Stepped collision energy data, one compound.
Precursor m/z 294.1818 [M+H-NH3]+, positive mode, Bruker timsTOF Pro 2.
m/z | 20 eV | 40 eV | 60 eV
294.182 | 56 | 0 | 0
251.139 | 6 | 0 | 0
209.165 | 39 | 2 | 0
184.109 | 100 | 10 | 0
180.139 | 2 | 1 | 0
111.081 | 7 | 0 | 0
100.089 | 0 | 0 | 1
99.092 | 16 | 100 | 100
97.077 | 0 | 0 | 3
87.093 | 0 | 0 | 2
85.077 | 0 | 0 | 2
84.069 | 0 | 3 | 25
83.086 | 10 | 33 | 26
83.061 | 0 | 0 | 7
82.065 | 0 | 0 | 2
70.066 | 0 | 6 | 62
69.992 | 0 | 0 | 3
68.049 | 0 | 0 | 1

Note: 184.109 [C8H14N3O2+] is the top peak at low CE, replaced by 99.092 [C5H11N2+] once the energy is high.
Assign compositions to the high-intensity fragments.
209.165 C12H21N2O+; 184.109 C8H14N3O2+; 99.092 C5H11N2+; 84.069 C4H8N2+; 83.086 C6H11+; 70.066 C4H8N+
Anyone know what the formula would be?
C15H26N4O3
Predicted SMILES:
NC(=O)NC(=O)CCN1CCN(C(=O)CC2CCCC2)CC1
